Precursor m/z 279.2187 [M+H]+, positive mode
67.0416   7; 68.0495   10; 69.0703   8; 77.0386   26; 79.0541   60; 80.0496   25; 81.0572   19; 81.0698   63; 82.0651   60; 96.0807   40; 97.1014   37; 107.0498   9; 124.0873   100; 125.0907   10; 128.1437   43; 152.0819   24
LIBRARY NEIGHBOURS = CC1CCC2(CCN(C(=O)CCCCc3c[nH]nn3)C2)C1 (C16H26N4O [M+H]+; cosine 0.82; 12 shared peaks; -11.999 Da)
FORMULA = C15H26N4O
PRECURSOR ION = C15H27N4O+
FRAGMENTS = 124.0873 C6H10N3+, 82.0651 C5H8N+, 81.0698 C6H9+
GROUPS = amide
SMILES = CC1CCC(N(C)C(=O)CCCCc2c[nH]nn2)CC1
INSTRUMENT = Bruker timsTOF Pro 2
COLLISION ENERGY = 40 eV
CCS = 172.4
